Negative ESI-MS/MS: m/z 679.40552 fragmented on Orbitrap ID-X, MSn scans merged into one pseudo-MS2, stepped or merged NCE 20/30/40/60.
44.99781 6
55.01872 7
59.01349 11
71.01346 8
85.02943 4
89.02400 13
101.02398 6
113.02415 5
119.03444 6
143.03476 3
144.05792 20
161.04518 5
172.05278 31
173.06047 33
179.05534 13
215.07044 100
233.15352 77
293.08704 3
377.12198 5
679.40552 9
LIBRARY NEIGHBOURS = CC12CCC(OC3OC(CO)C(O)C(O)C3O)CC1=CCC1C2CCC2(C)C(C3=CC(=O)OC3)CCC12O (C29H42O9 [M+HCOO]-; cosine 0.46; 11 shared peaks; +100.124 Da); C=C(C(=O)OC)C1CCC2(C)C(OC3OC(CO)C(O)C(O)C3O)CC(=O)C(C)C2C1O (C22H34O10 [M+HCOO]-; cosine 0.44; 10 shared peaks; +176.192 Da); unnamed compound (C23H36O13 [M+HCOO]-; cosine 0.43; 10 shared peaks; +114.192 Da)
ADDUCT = [M+HCOO]-
FORMULA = C36H58O9
DIAGNOSTIC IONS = 113.02415 = hexuronic-acid or hexose ring fragment, 59.01349 = acetate or sugar cross-ring ion
CLASS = Lipids and lipid-like molecules > Steroids and steroid derivatives > Cucurbitacins
NP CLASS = Terpenoids; Triterpenoids
SMILES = CC(CC=CC(C)(C)O)C1CCC2(C)C3C(OC4OC(CO)C(O)C(O)C4O)C=C4C(CCC(O)C4(C)C)C3(C=O)CCC12C
NAME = Momordicoside L
REPORTED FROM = Momordica charantia
